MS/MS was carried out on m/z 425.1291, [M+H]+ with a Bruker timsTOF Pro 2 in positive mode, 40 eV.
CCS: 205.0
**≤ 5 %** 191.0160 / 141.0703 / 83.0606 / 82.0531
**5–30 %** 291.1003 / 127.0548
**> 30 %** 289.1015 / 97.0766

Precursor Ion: C21H21N4O4S+
Formula: C21H20N4O4S
Smiles: C1CN(Cc2nc(-c3ccco3)no2)CCN1S(=O)(=O)c1ccc2ccccc2c1
Name: 1-{[3-(furan-2-yl)-1,2,4-oxadiazol-5-yl]methyl}-4-(naphthalene-2-sulfonyl)piperazine
